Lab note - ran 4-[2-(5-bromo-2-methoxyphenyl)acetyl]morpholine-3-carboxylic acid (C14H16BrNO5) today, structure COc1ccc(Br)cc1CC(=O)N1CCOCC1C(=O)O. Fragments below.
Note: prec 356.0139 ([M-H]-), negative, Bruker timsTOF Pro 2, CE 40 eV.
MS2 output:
224.9573:0.02,
209.9324:0.24,
130.0516:1.00,
78.9191:0.14
